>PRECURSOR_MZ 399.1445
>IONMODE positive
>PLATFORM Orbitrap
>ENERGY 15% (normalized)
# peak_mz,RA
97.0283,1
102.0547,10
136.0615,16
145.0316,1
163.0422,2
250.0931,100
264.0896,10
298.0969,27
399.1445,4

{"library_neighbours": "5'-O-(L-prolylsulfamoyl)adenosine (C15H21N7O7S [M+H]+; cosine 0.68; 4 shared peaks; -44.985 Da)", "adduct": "[M]+", "formula": "C15H23N6O5S+", "fragments": "298.0969 C11H16N5O3S+; 250.0931 C10H12N5O3+; 136.0615 C5H6N5+", "class": "5-deoxyribonucleosides / 5-deoxy-5-thionucleosides", "np_class": "Carbohydrates > Nucleosides > Purine nucleos(t)ides", "name": "S-adenosyl-L-methionine", "smiles": "C[S+](CCC(N)C(=O)O)CC1OC(n2cnc3c(N)ncnc32)C(O)C1O", "reported_from": "Homo sapiens, Arabidopsis thaliana"}
